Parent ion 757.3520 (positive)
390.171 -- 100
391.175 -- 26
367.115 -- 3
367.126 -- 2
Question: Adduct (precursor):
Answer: [2M+Na]+
Question: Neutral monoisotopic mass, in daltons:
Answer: 367.1808
Question: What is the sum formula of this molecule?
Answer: C20H22FN5O
Question: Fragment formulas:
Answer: 390.171 C20H22FN5NaO+
Question: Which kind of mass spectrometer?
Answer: Bruker timsTOF Pro 2
Question: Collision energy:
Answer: 40 eV
Question: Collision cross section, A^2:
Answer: 269.1
